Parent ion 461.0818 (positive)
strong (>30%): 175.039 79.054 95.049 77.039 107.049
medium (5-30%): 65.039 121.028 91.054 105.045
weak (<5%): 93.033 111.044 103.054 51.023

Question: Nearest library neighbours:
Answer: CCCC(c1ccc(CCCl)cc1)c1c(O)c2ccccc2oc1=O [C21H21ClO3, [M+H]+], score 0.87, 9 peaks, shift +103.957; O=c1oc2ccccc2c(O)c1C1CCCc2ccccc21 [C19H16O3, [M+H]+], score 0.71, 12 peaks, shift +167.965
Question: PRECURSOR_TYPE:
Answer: [M+H]+
Question: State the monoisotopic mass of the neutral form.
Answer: 460.0745
Question: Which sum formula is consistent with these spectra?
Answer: C21H14F6O5
Question: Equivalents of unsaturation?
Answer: 12
Question: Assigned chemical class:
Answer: Hydroxycoumarins
Question: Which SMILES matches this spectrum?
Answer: CC(OC(=O)c1ccc(Cc2c(O)c3ccccc3oc2=O)cc1)(C(F)(F)F)C(F)(F)F
Question: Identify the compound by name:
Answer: Tecarfarin
Question: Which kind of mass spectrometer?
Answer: Orbitrap ID-X, MSn scans merged into one pseudo-MS2
Question: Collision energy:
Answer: merged NCE 20/40/45/60
